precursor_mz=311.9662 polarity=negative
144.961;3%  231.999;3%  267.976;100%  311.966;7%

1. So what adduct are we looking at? [M-H]-
2. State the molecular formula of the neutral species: C13H9Cl2NO2S
3. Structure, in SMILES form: C(=O)(O)c1cccnc1SCc1ccc(Cl)cc1Cl
4. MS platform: Orbitrap ID-X
5. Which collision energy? NCE 20%
